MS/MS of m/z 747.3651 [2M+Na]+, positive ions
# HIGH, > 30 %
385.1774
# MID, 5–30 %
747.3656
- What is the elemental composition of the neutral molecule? C16H30N2O5S
- MS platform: Bruker timsTOF Pro 2
- Which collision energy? 20 eV
- CCS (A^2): 257.1
